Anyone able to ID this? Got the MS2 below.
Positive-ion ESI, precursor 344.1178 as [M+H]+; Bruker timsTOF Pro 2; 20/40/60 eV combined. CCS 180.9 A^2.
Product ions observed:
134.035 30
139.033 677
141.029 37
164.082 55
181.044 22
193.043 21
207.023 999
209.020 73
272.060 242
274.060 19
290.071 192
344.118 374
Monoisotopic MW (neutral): 343.1103. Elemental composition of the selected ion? C16H18N5O2S+. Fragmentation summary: 290.071 C12H12N5O2S+, 272.060 C12H10N5OS+, 207.023 C9H7N2O2S+, 164.082 C8H10N3O+, 139.033 C6H7N2S+. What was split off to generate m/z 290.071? C4H6. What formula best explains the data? C16H17N5O2S. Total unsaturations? 11. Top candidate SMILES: Cc1sc2ncc(C(=O)Nc3ccnn3CC3CC3)c(=O)n2c1C.
